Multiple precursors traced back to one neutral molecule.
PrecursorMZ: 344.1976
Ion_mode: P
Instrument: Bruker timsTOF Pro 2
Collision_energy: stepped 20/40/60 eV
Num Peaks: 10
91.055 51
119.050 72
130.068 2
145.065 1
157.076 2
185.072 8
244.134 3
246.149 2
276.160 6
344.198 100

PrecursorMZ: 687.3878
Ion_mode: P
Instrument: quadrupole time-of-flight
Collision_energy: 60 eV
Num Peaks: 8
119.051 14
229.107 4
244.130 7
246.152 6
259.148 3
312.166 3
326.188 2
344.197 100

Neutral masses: 343.1903 from 344.1976 as [M+H]+; 343.1903 from 687.3878 as [2M+H]+.
Chemical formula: C19H25N3O3
Fragmentation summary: from the [2M+H]+ precursor, 344.197 C19H26N3O3+, 119.051 C8H7O+
Any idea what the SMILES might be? COCC1CN(C(=O)c2cccc(Cn3ccnc3)c2)CC(C)(C)O1
